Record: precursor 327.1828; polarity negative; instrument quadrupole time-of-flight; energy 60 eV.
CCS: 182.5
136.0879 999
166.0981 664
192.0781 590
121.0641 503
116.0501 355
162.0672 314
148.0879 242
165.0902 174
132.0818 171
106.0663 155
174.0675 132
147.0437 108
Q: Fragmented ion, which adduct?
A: [M-H]-
Q: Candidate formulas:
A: C18H24N4O2 (+0.5 ppm), C10H28N6O4S (+2.4 ppm), C11H29FN6S2 (+6.6 ppm); 30 CHNOPSFCl formulas within 10 ppm
Q: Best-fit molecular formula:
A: C18H24N4O2
Q: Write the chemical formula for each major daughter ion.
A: 192.0781 C9H10N3O2-; 166.0981 C8H12N3O-; 162.0672 C8H8N3O-; 136.0879 C7H10N3-; 116.0501 C8H6N-
Q: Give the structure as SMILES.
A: CCN(C(=O)Cc1nnc(C2CCOCC2)[nH]1)c1ccccc1C
Q: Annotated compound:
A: N-ethyl-N-(2-methylphenyl)-2-[5-(oxan-4-yl)-4H-1,2,4-triazol-3-yl]acetamide
